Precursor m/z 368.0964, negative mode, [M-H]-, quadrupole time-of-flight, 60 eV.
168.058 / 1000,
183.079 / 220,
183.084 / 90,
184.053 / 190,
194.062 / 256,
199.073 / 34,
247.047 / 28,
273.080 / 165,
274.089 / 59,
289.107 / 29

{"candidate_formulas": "C20H19NO4S (+0.5 ppm), C15H17F2N5O2S (-9.3 ppm), C17H15N5O5 (-9.9 ppm); 111 CHNOPSFCl formulas within 10 ppm", "formula": "C20H19NO4S", "smiles": "COc1ccc(-c2ccc(S(=O)(=O)Nc3ccccc3OC)cc2)cc1"}
